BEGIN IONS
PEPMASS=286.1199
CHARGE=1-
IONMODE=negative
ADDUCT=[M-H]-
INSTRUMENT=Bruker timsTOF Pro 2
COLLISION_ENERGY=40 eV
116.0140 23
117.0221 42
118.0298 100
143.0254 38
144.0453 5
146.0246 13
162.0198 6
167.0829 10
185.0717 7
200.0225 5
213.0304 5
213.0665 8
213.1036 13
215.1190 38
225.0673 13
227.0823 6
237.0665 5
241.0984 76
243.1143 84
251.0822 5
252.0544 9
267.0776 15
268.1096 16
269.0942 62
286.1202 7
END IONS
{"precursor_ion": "C15H16N3O3-", "neutral_losses": "H3N (ammonia) to 269.0942; CHNO (isocyanic acid) to 243.1143; CH3NO (formamide (or NH3 + CO)) to 241.0984", "formula": "C15H17N3O3", "rdbe": "9", "smiles": "CC1CCN(C(=O)c2ccc(C#N)c(O)c2)C(C(N)=O)C1"}
